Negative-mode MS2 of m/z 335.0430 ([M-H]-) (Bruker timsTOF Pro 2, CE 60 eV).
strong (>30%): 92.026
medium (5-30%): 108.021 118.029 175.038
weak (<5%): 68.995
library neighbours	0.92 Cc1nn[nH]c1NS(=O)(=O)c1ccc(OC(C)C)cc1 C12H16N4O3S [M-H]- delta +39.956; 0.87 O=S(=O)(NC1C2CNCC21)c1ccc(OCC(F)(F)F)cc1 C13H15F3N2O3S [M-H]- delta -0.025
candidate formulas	C11H11F3N4O3S (-0.4 ppm), C8H12F4N4O4S (-3.8 ppm), C8H13Cl2F3N6O (+6.8 ppm), C9H15ClF2N2O7 (-9.8 ppm); 110 CHNOPSFCl formulas within 10 ppm
formula	C11H11F3N4O3S
smiles	Cc1nn[nH]c1NS(=O)(=O)c1ccc(OCC(F)(F)F)cc1
name	N-(4-methyl-1H-1,2,3-triazol-5-yl)-4-(2,2,2-trifluoroethoxy)benzene-1-sulfonamide
